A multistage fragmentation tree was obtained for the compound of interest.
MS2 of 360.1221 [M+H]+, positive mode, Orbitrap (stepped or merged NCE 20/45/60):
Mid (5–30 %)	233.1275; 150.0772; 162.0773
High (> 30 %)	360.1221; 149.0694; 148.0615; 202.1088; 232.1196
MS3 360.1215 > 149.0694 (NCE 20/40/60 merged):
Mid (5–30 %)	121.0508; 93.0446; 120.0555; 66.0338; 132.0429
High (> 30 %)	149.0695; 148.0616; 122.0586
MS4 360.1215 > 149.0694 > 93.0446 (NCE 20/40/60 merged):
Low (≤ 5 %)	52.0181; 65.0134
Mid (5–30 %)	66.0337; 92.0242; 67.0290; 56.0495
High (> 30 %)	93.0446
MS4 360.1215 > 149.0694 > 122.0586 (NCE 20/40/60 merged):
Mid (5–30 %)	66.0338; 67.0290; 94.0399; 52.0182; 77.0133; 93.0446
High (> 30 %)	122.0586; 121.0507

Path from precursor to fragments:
C17H19ClN5O2+ -(C11H12ClO2)-> C6H7N5+ -(CHN)-> C5H6N4+
FORMULA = C17H18ClN5O2
CLASS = Pyrazolopyrimidines / Pyrazolo3,4-dpyrimidines
SMILES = c1(COc2cccc(Cl)c2)nn(C2CCOCC2)c2ncnc(N)c12
